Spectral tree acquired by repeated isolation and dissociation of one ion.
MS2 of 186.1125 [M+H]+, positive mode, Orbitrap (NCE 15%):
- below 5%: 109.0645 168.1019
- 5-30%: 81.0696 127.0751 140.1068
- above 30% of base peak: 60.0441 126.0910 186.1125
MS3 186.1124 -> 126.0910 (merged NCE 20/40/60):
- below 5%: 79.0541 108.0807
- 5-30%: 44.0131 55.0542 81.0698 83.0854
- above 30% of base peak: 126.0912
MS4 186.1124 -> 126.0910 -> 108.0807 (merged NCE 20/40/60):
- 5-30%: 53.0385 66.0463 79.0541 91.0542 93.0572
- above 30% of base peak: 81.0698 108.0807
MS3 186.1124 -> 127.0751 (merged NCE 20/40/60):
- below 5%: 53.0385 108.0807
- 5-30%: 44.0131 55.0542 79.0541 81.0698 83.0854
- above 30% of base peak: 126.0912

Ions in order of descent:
C9H16NO3+ -(C2H4O2)-> C7H12NO+ -(H2O)-> C7H10N+
C9H16NO3+ -(C2H5NO)-> C7H11O2+
Question: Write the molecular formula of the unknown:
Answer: C9H15NO3
Question: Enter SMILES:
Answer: CC(=O)NC1CCC(C(=O)O)CC1
